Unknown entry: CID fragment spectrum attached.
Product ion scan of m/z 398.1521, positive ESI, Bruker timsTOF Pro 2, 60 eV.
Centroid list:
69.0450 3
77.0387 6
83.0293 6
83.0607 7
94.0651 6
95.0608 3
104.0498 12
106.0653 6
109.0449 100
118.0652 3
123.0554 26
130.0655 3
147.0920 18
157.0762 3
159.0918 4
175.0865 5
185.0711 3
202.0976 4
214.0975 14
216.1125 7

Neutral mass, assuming [M+H]+: 398.1521 - 1.0073 = 397.1448 Da.
formula_candidates=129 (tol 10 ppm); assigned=C21H20FN3O4; error=+2.6 ppm; rdbe=13
Observed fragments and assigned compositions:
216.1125 C12H14N3O+, loss of C9H7FO3
214.0975 C12H12N3O+, loss of C9H9FO3
147.0920 C9H11N2+, loss of C12H10FNO4
109.0449 C7H6F+, loss of C14H15N3O4; fluorobenzyl
83.0607 C4H7N2+, loss of C17H14FNO4
It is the C21H20FN3O4 compound drawn as c1ccccc1-n1c(=O)c(NC(=O)COC(=O)Cc2ccccc2F)c(C)n1C.
